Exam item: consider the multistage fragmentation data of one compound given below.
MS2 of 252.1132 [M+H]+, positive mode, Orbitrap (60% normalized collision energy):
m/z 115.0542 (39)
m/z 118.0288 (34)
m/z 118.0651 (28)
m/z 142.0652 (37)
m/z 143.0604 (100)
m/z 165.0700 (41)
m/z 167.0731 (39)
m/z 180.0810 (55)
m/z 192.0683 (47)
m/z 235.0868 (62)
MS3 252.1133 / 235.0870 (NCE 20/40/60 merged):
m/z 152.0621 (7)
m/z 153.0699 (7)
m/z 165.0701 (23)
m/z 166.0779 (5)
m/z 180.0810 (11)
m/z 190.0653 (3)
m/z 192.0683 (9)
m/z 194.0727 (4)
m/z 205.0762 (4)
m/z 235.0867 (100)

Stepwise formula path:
C15H14N3O+, minus H3N gives C15H11N2O+
{"formula": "C15H13N3O", "smiles": "Cc1ccc(-c2cc(-c3ccco3)nc(N)n2)cc1"}
